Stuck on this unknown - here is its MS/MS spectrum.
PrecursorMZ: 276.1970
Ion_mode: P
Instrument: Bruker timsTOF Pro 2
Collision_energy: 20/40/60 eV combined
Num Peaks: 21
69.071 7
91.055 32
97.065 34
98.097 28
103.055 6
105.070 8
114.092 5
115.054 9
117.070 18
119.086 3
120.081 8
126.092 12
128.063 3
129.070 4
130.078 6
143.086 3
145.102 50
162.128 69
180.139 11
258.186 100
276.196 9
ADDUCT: [M+H]+
FORMULA: C17H25NO2
GROUPS: amide; alcohol; benzene ring
SMILES: CC(O)CC(CNC(=O)C1CCCC1)c1ccccc1
